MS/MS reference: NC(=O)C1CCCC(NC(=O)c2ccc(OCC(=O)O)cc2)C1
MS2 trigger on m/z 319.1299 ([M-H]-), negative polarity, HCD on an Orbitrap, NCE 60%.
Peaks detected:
+++ (> 30 %): 93.0340. ++ (5–30 %): 243.1132,136.0399,41.9981. + (≤ 5 %): 261.1236,141.1027,124.0762,118.0292.
